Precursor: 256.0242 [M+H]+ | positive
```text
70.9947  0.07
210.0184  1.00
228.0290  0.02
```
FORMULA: C11H7F2NO2S
FRAGMENTS: 210.0184 C10H6F2NS+
SMILES: O=C(O)Cc1csc(-c2ccc(F)c(F)c2)n1
NAME: 2-[2-(3,4-difluorophenyl)-1,3-thiazol-4-yl]acetic acid
INSTRUMENT: Orbitrap ID-X
COLLISION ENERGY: NCE 30%
